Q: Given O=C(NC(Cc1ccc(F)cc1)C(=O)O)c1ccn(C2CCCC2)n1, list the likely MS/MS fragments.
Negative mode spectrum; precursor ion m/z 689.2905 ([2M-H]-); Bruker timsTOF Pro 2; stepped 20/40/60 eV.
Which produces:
ions:
  344.1417: 999  # C18H19FN3O3-
  178.0988: 21  # C9H12N3O-
  135.0955: 74
  135.0921: 135  # C8H11N2-
  109.0455: 40  # C7H6F-
CCS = 252.3
